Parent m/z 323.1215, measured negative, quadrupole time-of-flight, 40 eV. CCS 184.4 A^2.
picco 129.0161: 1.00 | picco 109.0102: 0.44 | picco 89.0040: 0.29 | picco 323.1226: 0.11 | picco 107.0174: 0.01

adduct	[M-H]-
candidate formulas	C16H18F2N2O3 (+0.7 ppm), C12H17FN8S (+2.1 ppm), C12H14F2N8O (+9.0 ppm); 50 CHNOPSFCl formulas within 10 ppm
formula	C16H18F2N2O3
fragments	129.0161 C6H3F2O-
smiles	O=C(NC1CCN(C(=O)C2CC2)CC1)c1c(F)ccc(O)c1F
